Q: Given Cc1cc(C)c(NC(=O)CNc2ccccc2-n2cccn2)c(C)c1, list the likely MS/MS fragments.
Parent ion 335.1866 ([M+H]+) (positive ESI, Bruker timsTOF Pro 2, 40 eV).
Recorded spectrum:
(119.061, 3), (131.061, 5), (132.068, 35), (143.062, 4), (145.077, 28), (155.061, 18), (171.080, 4), (172.087, 100)
